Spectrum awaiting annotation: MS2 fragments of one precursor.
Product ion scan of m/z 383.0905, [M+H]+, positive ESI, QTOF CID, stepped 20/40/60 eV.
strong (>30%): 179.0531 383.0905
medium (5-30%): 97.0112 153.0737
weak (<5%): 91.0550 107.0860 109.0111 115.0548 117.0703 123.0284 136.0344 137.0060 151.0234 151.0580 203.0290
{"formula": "C17H19FN2O3S2", "smiles": "CC1CCc2sc(C(=O)Nc3ccc(F)c(NS(C)(=O)=O)c3)cc2C1"}
